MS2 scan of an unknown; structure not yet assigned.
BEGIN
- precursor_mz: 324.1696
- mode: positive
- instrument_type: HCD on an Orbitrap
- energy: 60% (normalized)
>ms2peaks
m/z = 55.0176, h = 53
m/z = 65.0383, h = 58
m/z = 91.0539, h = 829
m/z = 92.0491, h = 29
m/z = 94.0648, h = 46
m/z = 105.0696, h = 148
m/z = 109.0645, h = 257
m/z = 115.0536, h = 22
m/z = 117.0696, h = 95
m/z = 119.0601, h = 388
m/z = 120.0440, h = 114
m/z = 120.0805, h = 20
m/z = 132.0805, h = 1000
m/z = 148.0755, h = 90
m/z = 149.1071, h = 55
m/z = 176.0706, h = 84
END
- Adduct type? [M+H]+
- MolecularFormula: C19H21N3O2
- Molecular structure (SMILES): CC(=NNC(=O)CCC(=O)Nc1ccccc1)c1ccc(C)cc1
